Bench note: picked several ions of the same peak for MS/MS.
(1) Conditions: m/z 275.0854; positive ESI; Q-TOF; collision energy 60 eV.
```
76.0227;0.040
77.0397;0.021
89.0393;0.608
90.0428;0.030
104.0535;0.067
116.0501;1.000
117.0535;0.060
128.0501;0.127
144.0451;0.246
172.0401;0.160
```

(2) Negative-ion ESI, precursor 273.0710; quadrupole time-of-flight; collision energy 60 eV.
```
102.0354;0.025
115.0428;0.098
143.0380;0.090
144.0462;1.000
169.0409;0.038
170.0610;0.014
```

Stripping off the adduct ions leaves 274.0781 from 275.0854 as [M+H]+; 274.0783 from 273.0710 as [M-H]-.
1. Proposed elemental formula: C14H14N2O2S
2. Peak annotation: from the [M-H]- precursor, 169.0409 C10H5N2O-, 144.0462 C9H6NO-, 143.0380 C9H5NO-, 115.0428 C8H5N-
3. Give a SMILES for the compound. O=C(c1c[nH]c2ccccc2c1=O)N1CCSCC1
